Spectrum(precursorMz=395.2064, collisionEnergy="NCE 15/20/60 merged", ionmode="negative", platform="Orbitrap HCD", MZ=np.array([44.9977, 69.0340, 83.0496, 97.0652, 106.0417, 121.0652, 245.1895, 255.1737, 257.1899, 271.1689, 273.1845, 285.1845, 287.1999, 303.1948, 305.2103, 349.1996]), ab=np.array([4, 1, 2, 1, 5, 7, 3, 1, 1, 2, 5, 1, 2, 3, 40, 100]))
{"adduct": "[M+HCOO]-", "neutral_losses": "CH2O2 (formic acid from the adduct) to 349.1996", "formula": "C20H30O5", "rdbe": "6", "class": "Organoheterocyclic compounds > Naphthofurans", "smiles": "CC1C2=CC(=O)OC2(O)CC2C1C(O)CC1C(C)(CO)CCCC21C"}
